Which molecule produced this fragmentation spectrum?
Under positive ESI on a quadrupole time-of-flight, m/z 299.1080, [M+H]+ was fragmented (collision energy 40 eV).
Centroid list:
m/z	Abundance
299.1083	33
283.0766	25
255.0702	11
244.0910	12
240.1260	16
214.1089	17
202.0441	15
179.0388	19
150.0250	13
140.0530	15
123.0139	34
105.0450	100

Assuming [M+H]+, what neutral mass results? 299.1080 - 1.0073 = 298.1007 Da.
Note: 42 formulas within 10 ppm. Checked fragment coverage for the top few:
C11H15FN6OS -1.6 ppm, 100%
C14H14N6S +2.2 ppm, 100%
C12H16FN4O2P +4.1 ppm, 76%
C13H18N2O4S +6.7 ppm, 83%
Tie-break: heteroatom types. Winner C14H14N6S (+2.2 ppm, RDBE 11); runner-up C11H15FN6OS needs more element kinds.
Peak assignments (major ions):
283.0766 C13H11N6S+, loss of CH4
179.0388 C7H7N4S+, loss of C7H8N2
123.0139 C6H5NS+, loss of C8H10N5
105.0450 C6H5N2+, loss of C8H10N4S
Structural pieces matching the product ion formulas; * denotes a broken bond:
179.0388 *Sc1nnc(-c2ccncc2)[nH]1
Result: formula C14H14N6S, SMILES CC(C)c1nccc(Sc2nnc(-c3ccncc3)[nH]2)n1
